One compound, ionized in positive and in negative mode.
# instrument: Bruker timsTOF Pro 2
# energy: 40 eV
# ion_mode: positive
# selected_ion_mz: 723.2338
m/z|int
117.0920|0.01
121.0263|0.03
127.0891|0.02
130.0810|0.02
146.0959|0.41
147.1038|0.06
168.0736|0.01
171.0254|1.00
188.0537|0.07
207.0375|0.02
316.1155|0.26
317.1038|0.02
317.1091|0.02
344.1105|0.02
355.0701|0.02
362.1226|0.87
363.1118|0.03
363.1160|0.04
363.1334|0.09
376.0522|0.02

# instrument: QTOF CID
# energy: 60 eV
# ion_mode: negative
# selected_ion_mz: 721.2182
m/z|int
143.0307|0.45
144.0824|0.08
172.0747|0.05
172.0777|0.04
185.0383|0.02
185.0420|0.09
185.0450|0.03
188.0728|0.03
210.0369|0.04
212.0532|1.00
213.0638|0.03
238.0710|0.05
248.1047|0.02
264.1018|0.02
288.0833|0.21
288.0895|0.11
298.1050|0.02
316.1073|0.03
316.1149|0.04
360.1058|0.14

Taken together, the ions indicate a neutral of 361.1133 from 723.2338 as [2M+H]+, 361.1127 from 721.2182 as [2M-H]-.
Q: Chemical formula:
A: C19H17F2NO4
Q: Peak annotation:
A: from the [2M-H]- precursor, 360.1058 C19H16F2NO4-; 316.1149 C18H16F2NO2-; 212.0532 C10H8F2NO2-; 210.0369 C10H6F2NO2-; 144.0824 C10H10N-
Q: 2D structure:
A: N1(C(=O)c2ccc(OC(F)F)cc2)C(C(=O)O)CCC1c1ccccc1
